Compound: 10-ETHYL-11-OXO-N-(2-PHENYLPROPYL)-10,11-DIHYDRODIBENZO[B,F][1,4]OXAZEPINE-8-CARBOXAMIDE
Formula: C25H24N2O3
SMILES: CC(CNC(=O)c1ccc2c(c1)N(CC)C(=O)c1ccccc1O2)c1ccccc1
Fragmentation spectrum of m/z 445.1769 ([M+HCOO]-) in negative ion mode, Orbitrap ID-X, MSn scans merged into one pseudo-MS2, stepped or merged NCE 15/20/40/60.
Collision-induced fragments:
(44.998 1.00)  (209.048 0.06) [C13H7NO2-]  (210.056 0.02) [C13H8NO2-]  (212.072 0.03) [C13H10NO2-]  (238.087 0.15) [C15H12NO2-]  (256.098 0.06)  (399.171 0.80) [C25H23N2O3-]
